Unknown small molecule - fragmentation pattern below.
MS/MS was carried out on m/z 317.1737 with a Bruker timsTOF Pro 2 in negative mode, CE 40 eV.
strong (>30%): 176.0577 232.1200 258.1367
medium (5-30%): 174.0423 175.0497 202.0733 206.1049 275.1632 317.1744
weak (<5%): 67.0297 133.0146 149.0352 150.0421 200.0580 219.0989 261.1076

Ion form [M-H]-; neutral M computed as 317.1737 + 1.0073 = 318.1810.
24 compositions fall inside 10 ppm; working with C15H22N6O2 (+1.7 ppm; RDBE 8).
Fragment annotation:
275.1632 C13H19N6O-, loss of ketene (C2H2O)
258.1367 C13H16N5O-, loss of C2H5NO
232.1200 C11H14N5O-, loss of C4H7NO
206.1049 C9H12N5O-, loss of C6H9NO
202.0733 C9H8N5O-, loss of C6H13NO
176.0577 C7H6N5O-, loss of C8H15NO
174.0423 C7H4N5O-, loss of C8H17NO
Annotation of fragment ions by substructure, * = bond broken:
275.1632 *N1CCN(c2nc3c(cnn3C(C)(C)C)c(=O)[nH]2)CC1
258.1367 *CCN(CC*)c1nc2c(cnn2C(C)(C)C)c(=O)[nH]1
206.1049 *N(*)c1nc2c(cnn2C(C)(C)C)c(=O)[nH]1
202.0733 *N(*)c1nc2c(cnn2C(C)(C)C)c(=O)[nH]1
Formula C15H22N6O2 - structure CC(=O)N1CCN(c2nc3c(cnn3C(C)(C)C)c(=O)[nH]2)CC1.
